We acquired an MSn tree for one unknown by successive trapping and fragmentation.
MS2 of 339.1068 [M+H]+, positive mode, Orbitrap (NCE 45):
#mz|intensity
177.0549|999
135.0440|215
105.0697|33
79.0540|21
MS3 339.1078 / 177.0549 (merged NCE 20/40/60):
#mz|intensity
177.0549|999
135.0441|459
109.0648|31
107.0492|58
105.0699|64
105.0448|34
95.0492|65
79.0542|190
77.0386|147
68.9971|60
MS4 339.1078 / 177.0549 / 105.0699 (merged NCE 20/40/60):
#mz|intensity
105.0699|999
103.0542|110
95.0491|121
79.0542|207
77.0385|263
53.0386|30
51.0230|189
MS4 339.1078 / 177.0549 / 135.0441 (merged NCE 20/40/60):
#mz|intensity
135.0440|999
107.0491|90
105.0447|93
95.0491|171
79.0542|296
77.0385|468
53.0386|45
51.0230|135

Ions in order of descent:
C16H19O8+, minus C6H10O5 gives C10H9O3+, minus C2H2O gives C8H7O2+
Formula: C16H18O8. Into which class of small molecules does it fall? Phenylpropanoids and polyketides > Coumarins and derivatives > Coumarin glycosides. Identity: Gerberinside. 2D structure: Cc1cccc2oc(=O)cc(OC3OC(CO)C(O)C(O)C3O)c12. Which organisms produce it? Ethulia conyzoides, Gerbera jamesonii and 2 more.
